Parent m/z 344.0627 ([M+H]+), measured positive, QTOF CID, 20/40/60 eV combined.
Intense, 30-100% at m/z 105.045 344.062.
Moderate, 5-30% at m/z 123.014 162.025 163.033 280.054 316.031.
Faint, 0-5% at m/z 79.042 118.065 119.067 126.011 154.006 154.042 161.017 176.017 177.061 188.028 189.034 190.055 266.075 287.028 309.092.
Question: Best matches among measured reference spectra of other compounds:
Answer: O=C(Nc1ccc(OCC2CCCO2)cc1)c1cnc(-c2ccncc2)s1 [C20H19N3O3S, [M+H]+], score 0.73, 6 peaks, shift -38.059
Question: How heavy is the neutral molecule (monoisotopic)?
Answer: 343.0546
Question: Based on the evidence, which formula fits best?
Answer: C17H14ClN3OS
Question: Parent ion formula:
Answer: C17H15ClN3OS+
Question: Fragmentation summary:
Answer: 316.031 C15H11ClN3OS+; 280.054 C15H10N3OS+; 163.033 C8H7N2S+; 162.025 C8H6N2S+; 154.042 C8H9ClN+
Question: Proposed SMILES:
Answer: Clc1ccccc1N(CC)C(=O)c1cnc(-c2ccncc2)s1
Question: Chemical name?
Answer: N-(2-chlorophenyl)-N-ethyl-2-(pyridin-4-yl)-1,3-thiazole-5-carboxamide
